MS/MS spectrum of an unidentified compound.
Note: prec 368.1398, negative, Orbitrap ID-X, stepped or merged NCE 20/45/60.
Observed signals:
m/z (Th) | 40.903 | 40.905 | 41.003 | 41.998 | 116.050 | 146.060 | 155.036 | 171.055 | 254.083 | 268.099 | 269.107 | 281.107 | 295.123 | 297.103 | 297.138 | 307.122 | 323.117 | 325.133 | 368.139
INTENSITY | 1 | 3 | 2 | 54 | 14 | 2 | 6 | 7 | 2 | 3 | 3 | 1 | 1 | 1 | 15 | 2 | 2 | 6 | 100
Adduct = [M-H]-
Formula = C23H19N3O2
Name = Tivantinib
Smiles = O=C1NC(=O)C(c2cn3c4c(cccc24)CCC3)C1c1c[nH]c2ccccc12
